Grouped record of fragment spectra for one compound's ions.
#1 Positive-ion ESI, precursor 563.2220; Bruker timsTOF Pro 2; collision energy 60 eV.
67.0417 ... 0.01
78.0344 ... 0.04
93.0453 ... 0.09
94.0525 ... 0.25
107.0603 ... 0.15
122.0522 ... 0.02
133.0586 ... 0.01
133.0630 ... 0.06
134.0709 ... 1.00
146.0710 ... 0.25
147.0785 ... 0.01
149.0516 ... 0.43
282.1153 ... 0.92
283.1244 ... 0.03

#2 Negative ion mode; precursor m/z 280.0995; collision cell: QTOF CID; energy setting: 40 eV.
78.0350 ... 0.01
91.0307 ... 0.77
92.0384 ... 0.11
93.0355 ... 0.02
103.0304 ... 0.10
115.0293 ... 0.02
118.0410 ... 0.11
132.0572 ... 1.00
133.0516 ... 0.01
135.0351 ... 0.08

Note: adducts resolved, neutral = 281.1074 from 563.2220 as [2M+H]+; 281.1068 from 280.0995 as [M-H]-.
{"formula": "C15H12FN5", "fragments": "from the [2M+H]+ precursor, 282.1153 C15H13FN5+; 149.0516 C8H6FN2+; 146.0710 C8H8N3+; 134.0709 C7H8N3+", "smiles": "N#Cc1c(F)cccc1NCCc1nnc2ccccn12"}
